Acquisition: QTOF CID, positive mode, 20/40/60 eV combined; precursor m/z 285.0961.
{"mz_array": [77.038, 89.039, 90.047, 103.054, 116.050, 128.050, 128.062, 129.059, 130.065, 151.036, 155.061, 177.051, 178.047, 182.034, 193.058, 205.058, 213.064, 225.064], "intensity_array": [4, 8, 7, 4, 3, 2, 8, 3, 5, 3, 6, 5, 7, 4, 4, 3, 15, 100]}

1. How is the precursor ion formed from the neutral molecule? [M+H]+
2. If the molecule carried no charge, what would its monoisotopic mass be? 284.0885
3. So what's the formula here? C12H11F3N4O
4. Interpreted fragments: 225.064 C11H8F3N2+, 213.064 C10H8F3N2+, 155.061 C10H7N2+, 89.039 C7H5+, 77.038 C6H5+
5. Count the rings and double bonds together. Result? 8
6. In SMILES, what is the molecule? FC(F)(F)c1ccn(-c2ccc(CNC(N)=O)cc2)n1
